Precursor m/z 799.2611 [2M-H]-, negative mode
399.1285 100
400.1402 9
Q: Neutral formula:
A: C20H18F2N4O3
Q: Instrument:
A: Bruker timsTOF Pro 2
Q: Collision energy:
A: 40 eV
Q: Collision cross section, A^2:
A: 269.0
